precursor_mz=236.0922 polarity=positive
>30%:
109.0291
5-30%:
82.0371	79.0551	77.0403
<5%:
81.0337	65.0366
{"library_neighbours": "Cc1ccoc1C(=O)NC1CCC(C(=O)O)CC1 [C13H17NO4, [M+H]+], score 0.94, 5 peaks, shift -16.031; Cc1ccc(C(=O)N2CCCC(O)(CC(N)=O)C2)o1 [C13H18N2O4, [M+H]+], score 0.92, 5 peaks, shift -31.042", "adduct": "[M+H-H2O]+", "neutral_mass": "253.0950", "formula": "C12H15NO5", "fragments": "109.0291 C6H5O2+; 81.0337 C5H5O+; 65.0366 C5H5+", "rdbe": "6", "smiles": "Cc1ccoc1C(=O)N1CCOCC1CC(=O)O", "instrument": "Bruker timsTOF Pro 2", "collision_energy": "60 eV", "ccs": "146.2"}
